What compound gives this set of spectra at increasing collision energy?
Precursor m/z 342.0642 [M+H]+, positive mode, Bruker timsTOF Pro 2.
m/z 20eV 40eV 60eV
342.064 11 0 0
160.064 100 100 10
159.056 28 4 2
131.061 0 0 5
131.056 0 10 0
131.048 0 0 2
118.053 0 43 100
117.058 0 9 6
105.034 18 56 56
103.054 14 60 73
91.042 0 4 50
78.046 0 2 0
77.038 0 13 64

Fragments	159.056 C9H7N2O+, 118.053 C7H6N2+, 105.034 C7H5O+, 77.038 C6H5+
Formula	C17H12ClN3O3
Smiles	COc1cc(C#N)cc(Cl)c1OCc1nnc(-c2ccccc2)o1
